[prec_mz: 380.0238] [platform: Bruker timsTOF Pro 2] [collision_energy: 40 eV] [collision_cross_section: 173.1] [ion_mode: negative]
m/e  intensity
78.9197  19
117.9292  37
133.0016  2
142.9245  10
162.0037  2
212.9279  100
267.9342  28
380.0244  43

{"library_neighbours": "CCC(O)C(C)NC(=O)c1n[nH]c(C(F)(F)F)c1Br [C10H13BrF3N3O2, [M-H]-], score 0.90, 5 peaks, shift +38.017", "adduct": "[M-H]-", "formula": "C13H15BrF3N3O2", "precursor_ion": "C13H14BrF3N3O2-", "fragments": "267.9342 C6H2BrF3N3O-, 212.9279 C4HBrF3N2-, 142.9245 C3BrN2-, 78.9197 Br-", "smiles": "O=C(c1n[nH]c(C(F)(F)F)c1Br)N1CCC1C1CCOCC1"}
